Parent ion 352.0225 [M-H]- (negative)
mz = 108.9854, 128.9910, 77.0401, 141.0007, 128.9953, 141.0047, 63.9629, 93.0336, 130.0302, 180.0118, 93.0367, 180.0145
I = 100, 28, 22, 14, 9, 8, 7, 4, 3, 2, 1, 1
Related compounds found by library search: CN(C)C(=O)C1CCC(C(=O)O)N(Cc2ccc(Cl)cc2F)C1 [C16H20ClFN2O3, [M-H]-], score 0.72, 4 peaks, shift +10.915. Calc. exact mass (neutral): 353.0289. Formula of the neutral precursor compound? C16H13ClFNO3S. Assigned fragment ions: 141.0007 C6H5O2S-, 128.9910 C6H3ClF-, 108.9854 C6H2Cl-, 77.0401 C6H5-, 63.9629 O2S-. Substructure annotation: amide, sulfone, benzene ring, aryl fluoride, aryl chloride. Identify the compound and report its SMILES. O=C(NC1CCS(=O)(=O)c2ccccc21)c1ccc(Cl)cc1F. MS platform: Bruker timsTOF Pro 2. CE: 60 eV. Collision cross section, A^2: 178.0.
